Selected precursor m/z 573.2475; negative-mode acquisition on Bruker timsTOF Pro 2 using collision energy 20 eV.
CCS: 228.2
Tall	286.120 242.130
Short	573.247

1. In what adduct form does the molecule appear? [2M-H]-
2. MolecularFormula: C15H17N3O3
3. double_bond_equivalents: 9
4. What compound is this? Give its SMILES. Cc1cc(C(=O)Nc2cccc(C(C)C(=O)O)c2)n(C)n1
